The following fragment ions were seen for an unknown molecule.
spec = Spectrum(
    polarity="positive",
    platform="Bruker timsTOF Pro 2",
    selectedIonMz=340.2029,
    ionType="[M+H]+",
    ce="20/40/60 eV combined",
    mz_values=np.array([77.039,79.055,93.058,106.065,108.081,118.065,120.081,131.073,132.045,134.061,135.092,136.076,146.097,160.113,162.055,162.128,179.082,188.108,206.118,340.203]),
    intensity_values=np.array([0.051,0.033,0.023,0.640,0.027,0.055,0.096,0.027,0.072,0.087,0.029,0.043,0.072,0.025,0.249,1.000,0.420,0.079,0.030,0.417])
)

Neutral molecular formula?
C20H25N3O2
Any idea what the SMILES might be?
CCc1c(C(=O)N2CC(C(C)C)c3ccccc32)[nH]c(C)c1C(N)=O
